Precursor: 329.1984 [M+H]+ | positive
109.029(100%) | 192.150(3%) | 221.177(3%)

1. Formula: C18H24N4O2
2. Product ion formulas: 109.029 C6H5O2+
3. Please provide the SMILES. Cc1occc1C(=O)N1CC(c2nc(C(C)C)n[nH]2)C(C2CC2)C1
4. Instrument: Bruker timsTOF Pro 2
5. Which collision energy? 40 eV
